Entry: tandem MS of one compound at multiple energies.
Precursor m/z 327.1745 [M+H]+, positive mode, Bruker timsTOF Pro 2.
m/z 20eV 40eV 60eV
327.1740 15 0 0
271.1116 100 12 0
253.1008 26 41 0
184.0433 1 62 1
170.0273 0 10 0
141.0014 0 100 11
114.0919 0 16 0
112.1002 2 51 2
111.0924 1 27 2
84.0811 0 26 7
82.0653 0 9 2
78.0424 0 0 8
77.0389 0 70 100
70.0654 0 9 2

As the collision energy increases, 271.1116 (C12H19N2O3S+) gives way to 77.0389 (C6H5+) as the dominant ion.
Q: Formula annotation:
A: C16H26N2O3S
Q: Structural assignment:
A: CC1(C)CC(NCCNS(=O)(=O)c2ccccc2)C(C)(C)O1
